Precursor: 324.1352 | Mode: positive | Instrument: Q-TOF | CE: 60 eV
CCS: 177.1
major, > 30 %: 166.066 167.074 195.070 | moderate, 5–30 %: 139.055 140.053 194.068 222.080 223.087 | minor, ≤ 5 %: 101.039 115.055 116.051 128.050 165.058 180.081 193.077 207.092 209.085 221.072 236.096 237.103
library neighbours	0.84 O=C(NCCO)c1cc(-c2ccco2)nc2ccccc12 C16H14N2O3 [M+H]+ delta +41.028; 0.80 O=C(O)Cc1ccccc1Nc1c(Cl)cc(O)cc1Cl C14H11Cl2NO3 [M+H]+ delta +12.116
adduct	[M+H]+
candidate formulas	C13H20F3N3OS (0.0 ppm), C15H24ClF2NS (-2.1 ppm), C18H17N3O3 (+2.9 ppm), C16H14FN7 (-4.8 ppm), C11H14FN9O2 (+7.7 ppm); 42 CHNOPSFCl formulas within 10 ppm
formula	C18H17N3O3
precursor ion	C18H18N3O3+
fragments	195.070 C13H9NO+; 167.074 C12H9N+; 166.066 C12H8N+
smiles	CNC(=O)CN(C)C(=O)c1cc(-c2ccco2)nc2ccccc12
name	2-{1-[2-(furan-2-yl)quinolin-4-yl]-N-methylformamido}-N-methylacetamide
